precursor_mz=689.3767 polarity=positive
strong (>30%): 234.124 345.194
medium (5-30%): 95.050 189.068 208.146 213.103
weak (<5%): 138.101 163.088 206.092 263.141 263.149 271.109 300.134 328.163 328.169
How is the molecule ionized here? [2M+H]+. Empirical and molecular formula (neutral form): C18H24N4O3. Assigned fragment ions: 345.194 C18H25N4O3+; 234.124 C12H16N3O2+; 95.050 C6H7O+. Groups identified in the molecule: amide, lactam, furan, pyrazole. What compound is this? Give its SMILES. CCN1C(=O)CCC(C(=O)NCc2occc2C)C1c1ccnn1C. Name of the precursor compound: (2S,3S)-1-ethyl-2-(1-methyl-1H-pyrazol-5-yl)-N-[(3-methylfuran-2-yl)methyl]-6-oxopiperidine-3-carboxamide. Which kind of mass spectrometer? Bruker timsTOF Pro 2. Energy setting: stepped 20/40/60 eV. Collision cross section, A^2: 271.0.
